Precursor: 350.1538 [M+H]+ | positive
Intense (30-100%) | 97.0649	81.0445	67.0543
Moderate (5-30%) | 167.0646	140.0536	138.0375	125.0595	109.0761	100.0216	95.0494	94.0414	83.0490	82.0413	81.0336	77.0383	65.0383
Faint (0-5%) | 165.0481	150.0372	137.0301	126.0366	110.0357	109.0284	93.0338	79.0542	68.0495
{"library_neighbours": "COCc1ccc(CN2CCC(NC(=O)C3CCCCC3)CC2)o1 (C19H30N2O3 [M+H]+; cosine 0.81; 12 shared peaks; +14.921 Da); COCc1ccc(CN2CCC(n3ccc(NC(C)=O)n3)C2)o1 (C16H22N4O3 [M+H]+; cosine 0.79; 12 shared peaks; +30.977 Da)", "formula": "C17H23N3O3S", "precursor_ion": "C17H24N3O3S+", "smiles": "COCc1ccc(CN2CCC(NC(C)=O)(c3nc(C)cs3)C2)o1", "instrument": "Bruker timsTOF Pro 2", "collision_energy": "60 eV", "ccs": "181.9"}
